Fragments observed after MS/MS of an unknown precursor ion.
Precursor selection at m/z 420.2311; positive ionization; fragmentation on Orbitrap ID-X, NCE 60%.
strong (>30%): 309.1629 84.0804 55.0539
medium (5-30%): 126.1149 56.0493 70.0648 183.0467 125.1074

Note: [M+H]+ assumed; M = 420.2311 - 1.0073 = 419.2238 Da.
Mass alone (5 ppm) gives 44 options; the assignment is C22H33N3O3S, error -1.0 ppm, RDBE 8.
Interpretation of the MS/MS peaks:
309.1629 C16H25N2O2S+, loss of C6H9NO
183.0467 C9H11O2S+, loss of C13H23N3O
126.1149 C7H14N2+, loss of C15H20NO3S
84.0804 C5H10N+, loss of C17H24N2O3S
70.0648 C4H8N+, loss of C18H26N2O3S; pyrrolinium (proline/pyrrolidine immonium)
56.0493 C3H6N+, loss of C19H28N2O3S
55.0539 C4H7+, loss of C18H27N3O3S
Answer: 1-(CYCLOPROPYLMETHYL)-3-[4-(4-PROPYLBENZENESULFONYL)-1,4-DIAZEPAN-1-YL]PYRROLIDIN-2-ONE; C22H33N3O3S; CCCc1ccc(S(=O)(=O)N2CCCN(C3CCN(CC4CC4)C3=O)CC2)cc1
